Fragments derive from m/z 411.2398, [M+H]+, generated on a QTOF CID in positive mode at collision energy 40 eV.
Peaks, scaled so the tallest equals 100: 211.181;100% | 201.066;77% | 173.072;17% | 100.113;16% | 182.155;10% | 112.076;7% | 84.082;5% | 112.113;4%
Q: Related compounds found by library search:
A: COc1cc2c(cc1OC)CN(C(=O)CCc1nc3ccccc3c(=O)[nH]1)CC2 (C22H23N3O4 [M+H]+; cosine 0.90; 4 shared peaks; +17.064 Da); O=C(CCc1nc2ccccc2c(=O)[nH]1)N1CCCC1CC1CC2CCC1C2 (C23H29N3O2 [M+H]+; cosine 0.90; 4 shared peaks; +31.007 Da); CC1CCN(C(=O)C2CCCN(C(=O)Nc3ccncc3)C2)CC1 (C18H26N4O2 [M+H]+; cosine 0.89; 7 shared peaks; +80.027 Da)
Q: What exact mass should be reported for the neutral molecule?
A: 410.2318
Q: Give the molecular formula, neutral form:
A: C23H30N4O3
Q: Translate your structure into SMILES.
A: O=C(CCc1nc2ccccc2c(=O)[nH]1)N1CCC(C(=O)N2CCCCCC2)CC1
